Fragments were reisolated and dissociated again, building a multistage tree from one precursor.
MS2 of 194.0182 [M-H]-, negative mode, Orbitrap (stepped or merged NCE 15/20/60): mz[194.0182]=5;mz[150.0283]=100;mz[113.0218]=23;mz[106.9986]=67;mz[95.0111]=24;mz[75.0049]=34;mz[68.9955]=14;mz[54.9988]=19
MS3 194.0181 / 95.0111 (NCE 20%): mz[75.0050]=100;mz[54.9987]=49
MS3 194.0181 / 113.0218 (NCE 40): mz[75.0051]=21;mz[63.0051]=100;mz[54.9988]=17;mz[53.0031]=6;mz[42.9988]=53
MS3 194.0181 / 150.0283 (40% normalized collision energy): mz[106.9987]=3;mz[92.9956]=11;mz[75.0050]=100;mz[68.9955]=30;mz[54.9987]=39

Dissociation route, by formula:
C5H3F3N3O2-, minus CO2 gives C4H3F3N3-
{"formula": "C5H4F3N3O2", "smiles": "n1nn(C)c(C(F)(F)F)c1C(=O)O"}
